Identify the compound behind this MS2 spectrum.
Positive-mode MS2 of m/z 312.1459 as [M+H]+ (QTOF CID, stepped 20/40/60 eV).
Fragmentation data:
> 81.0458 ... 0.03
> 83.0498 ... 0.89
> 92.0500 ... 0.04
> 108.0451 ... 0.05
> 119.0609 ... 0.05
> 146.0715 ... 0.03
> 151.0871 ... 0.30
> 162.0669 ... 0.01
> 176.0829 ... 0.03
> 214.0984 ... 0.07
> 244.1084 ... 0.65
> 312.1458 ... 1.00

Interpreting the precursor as [M+H]+ gives M = 312.1459 - 1.0073, i.e. 311.1386 Da.
A 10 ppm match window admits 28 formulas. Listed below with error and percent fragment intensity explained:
C16H17N5O2 +1.3 ppm, 100%
C11H20F3N5S -1.7 ppm, 96%
C11H18ClN9 +4.0 ppm, 100%
C14H16F3N5 +9.1 ppm, 100%
Coverage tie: C16H17N5O2 and C11H18ClN9. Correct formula C16H17N5O2, mass error +1.3 ppm, RDBE 11.
Explained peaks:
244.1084 C13H14N3O2+, loss of C3H4N2
214.0984 C12H12N3O+, loss of C4H6N2O
151.0871 C8H11N2O+, loss of C8H7N3O
119.0609 C7H7N2+, loss of C9H11N3O2
108.0451 C6H6NO+, loss of C10H12N4O
92.0500 C6H6N+, loss of C10H12N4O2
83.0498 C5H7O+, loss of C11H11N5O
Answer: 3-methyl-2-{5-[(2S,3S)-3-[(1H-pyrazol-1-yl)methyl]oxolan-2-yl]-1,3,4-oxadiazol-2-yl}pyridine; C16H17N5O2; Cc1cccnc1-c1nnc(C2OCCC2Cn2cccn2)o1
Any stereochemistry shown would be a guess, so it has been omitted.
